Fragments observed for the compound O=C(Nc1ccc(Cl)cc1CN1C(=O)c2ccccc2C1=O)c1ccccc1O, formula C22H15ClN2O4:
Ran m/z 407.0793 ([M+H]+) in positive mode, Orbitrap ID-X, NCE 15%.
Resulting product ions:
121.028 100
140.026 4
287.059 27
407.080 4
